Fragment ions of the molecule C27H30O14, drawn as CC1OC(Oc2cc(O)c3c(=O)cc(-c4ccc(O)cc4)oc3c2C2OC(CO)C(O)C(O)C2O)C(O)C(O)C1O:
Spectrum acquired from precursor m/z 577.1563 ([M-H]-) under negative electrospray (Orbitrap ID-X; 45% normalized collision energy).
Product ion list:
BEGIN PEAKS
(59.014 5)
(163.061 3)
(268.036 2)
(269.044 8)
(281.044 5)
(282.052 26)
(283.060 11)
(293.044 11)
(297.039 59)
(310.047 3)
(311.055 100)
(323.055 6)
(341.065 22)
(353.065 4)
(415.101 11)
END PEAKS
